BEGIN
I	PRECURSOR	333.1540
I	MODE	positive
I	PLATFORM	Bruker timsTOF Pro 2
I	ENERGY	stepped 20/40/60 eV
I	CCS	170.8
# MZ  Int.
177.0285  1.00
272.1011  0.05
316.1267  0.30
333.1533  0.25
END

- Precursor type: [M+H]+
- Formula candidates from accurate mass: C14H19F3N4O2 (+2.1 ppm), C14H22F2N4OS (-4.6 ppm), C16H20N4O4 (-5.2 ppm), C17H16N8 (-9.2 ppm); 50 CHNOPSFCl formulas within 10 ppm
- Neutral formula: C14H19F3N4O2
- Substructures: amide; pyrazole; trifluoromethyl
- Write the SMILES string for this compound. Cn1nc(C(=O)N2CCCC(CC(N)=O)CC2)cc1C(F)(F)F
